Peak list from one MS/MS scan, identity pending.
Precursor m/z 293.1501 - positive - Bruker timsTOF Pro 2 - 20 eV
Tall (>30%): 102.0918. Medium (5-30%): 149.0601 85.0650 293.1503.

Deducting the [M+H]+ adduct from the precursor gives 293.1501 - 1.0073 = 292.1428 Da.
formula_candidates=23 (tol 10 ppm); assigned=C15H20N2O4; error=+1.8 ppm; rdbe=7
Which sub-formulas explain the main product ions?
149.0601 C9H9O2+, loss of C6H12N2O2
102.0918 C5H12NO+, loss of C10H9NO3
85.0650 C5H9O+, loss of C10H12N2O3
These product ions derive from O=C(NCc1ccc2c(c1)OCCO2)NCC1CCCO1, molecular formula C15H20N2O4.
